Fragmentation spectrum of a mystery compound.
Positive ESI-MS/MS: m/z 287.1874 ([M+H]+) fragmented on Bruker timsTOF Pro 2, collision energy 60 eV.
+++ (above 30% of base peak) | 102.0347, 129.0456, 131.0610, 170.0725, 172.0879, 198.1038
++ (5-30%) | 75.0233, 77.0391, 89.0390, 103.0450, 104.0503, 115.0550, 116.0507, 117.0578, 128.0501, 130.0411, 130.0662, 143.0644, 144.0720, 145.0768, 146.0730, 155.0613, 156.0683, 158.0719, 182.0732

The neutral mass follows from [M+H]+ as 287.1874 - 1.0073 = 286.1801 Da.
How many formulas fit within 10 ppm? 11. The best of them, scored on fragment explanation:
C16H22N4O +2.7 ppm, 87%
C14H27N2O2P -3.1 ppm, 19%
C9H19FN10 +8.1 ppm, 42%
We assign C16H22N4O, which fits the MS/MS peaks best (+2.7 ppm; RDBE = 8).
Consistent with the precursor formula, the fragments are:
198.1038 C12H12N3+, loss of C4H11NO
172.0879 C10H10N3+, loss of C6H13NO
170.0725 C10H8N3+, loss of C6H15NO
131.0610 C8H7N2+, loss of C8H16N2O
129.0456 C8H5N2+, loss of C8H18N2O
Here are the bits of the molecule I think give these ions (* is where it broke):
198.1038 *CCN(CC*)c1nncc2ccccc12
131.0610 *c1nncc2ccccc12
129.0456 *c1nncc2ccccc12
Best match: CCC(O)CN1CCN(c2nncc3ccccc23)CC1 [C16H22N4O]
